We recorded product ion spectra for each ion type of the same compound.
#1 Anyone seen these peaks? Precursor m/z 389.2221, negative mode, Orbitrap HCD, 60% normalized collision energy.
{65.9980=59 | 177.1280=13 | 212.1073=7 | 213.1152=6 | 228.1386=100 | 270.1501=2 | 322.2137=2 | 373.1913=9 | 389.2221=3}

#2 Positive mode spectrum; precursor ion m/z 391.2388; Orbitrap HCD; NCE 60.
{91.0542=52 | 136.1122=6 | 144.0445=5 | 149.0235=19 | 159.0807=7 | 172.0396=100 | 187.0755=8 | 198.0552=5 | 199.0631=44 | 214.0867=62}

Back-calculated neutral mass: 390.2294 from 389.2221 as [M-H]-, 390.2315 from 391.2388 as [M+H]+.
1. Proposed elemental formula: C25H30N2O2
2. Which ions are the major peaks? from the [M-H]- precursor, 373.1913 C24H25N2O2-, 228.1386 C15H18NO-, 213.1152 C14H15NO-, 212.1073 C14H14NO-, 177.1280 C12H17O-
3. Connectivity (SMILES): CC(C)c1cc(C=C(C#N)C(=O)NCCCc2ccccc2)cc(C(C)C)c1O
